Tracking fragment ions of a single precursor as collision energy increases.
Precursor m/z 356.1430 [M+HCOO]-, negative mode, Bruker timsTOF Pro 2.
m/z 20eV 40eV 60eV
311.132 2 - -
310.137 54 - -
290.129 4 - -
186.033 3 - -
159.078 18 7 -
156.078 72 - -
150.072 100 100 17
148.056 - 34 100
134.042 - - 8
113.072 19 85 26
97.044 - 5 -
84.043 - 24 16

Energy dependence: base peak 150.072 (C9H9FN-) at low CE -> 148.056 (C9H7FN-) at high CE.
Q: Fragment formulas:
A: 310.137 C15H18F2N3O2-; 156.078 C6H10N3O2-; 150.072 C9H9FN-; 148.056 C9H7FN-; 113.072 C5H9N2O-
Q: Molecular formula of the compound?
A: C15H19F2N3O2
Q: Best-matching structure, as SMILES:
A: CC(=O)NC1CN(C(=O)NCC(C)c2ccc(F)cc2F)C1
